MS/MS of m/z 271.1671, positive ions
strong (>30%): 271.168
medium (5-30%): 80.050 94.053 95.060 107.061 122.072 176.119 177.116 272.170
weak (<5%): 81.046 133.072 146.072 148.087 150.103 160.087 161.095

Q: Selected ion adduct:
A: [M+H]+
Q: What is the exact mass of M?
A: 270.1593
Q: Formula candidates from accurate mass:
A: C14H18N6 (+2.0 ppm), C10H23FN2O5 (+2.7 ppm), C13H22N2O4 (+6.9 ppm), C9H24FN4O2P (-8.4 ppm); 12 CHNOPSFCl formulas within 10 ppm
Q: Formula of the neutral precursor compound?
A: C14H18N6
Q: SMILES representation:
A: Cc1cnc(C)c(N2CCN(c3ccnnc3)CC2)n1
Q: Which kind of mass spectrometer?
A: Bruker timsTOF Pro 2
Q: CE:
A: stepped 20/40/60 eV
Q: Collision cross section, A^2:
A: 169.1
